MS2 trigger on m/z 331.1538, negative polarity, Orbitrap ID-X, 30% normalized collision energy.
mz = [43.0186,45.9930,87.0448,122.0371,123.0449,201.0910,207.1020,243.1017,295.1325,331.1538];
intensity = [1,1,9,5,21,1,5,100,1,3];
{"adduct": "[M-H]-", "formula": "C19H24O5", "precursor_ion": "C19H23O5-", "rdbe": "8", "smiles": "Cc1cc(O)cc(Oc2cc(C)c(CC(O)C(C)(C)O)c(O)c2)c1", "name": "1-[2-hydroxy-4-(3-hydroxy-5-methylphenoxy)-6-methylphenyl]-3-methylbutane-2,3-diol"}
